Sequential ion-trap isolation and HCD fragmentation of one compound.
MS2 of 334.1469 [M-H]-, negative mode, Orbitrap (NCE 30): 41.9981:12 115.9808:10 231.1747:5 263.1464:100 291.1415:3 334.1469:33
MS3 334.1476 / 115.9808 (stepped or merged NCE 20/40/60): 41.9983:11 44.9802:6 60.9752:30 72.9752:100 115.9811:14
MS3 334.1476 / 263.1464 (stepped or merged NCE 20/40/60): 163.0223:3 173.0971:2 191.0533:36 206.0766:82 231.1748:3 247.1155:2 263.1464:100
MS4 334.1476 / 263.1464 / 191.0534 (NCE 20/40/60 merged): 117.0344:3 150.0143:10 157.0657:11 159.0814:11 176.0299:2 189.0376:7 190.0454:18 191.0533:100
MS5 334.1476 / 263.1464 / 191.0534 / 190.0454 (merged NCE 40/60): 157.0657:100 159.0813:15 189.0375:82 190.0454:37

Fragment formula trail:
C18H24NO3S-, minus C15H22O gives C3H2NO2S-
C18H24NO3S-, minus C2HNO2 gives C16H23OS-
Question: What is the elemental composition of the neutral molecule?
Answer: C18H25NO3S
Question: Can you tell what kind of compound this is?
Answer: Phenylpropanes
Question: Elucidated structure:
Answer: CC(C)(C)c1cc(CC2SC(=O)NC2=O)cc(C(C)(C)C)c1O
